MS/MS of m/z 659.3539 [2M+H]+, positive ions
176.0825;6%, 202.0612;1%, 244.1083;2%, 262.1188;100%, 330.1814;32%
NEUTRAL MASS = 329.1739
FORMULA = C18H23N3O3
SMILES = CCC(OC1CCCC1)C(=O)Nc1cccc(-c2nnc(C)o2)c1
INSTRUMENT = Bruker timsTOF Pro 2
COLLISION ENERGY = 40 eV
CCS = 259.5
